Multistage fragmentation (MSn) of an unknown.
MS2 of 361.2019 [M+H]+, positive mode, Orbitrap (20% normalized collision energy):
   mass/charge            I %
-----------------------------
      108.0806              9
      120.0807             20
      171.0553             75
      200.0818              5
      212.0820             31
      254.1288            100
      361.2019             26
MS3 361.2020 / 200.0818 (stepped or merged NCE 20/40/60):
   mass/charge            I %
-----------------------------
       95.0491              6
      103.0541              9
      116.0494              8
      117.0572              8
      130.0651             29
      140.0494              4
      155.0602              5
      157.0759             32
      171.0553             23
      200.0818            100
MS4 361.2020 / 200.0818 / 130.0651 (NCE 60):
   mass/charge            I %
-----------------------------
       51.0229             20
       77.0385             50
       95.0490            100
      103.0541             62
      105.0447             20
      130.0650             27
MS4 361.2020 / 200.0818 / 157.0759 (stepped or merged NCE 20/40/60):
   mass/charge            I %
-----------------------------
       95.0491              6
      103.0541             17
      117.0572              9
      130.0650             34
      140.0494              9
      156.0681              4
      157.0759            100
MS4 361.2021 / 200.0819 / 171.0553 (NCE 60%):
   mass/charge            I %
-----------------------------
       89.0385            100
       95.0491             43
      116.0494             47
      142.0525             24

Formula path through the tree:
C22H25N4O+, minus C11H15N gives C11H10N3O+, minus C2H2N2O gives C9H8N+
C22H25N4O+, minus C11H15N gives C11H10N3O+, minus CHNO gives C10H9N2+
C22H25N4O+, minus C11H15N gives C11H10N3O+, minus CH3N gives C10H7N2O+
MolecularFormula: C22H24N4O
Assigned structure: CN(c1ccccc1)C1CCN(C(=O)c2ccnn2-c2ccccc2)CC1
